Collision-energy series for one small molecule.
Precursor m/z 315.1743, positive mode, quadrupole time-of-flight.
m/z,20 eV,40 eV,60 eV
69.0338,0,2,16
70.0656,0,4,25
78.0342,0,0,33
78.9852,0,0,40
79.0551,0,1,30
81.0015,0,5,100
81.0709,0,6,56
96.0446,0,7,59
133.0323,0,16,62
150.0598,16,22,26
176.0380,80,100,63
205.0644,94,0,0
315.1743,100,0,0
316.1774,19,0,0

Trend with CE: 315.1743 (C15H27N2O3S+) dominant early, 81.0015 (CH5O2S+) dominant late.
How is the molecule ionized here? [M+H]+
Write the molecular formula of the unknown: C15H26N2O3S
Structure, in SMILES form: O=C(NCCC1=CCCCCC1)N1CCC(S(C)(=O)=O)C1
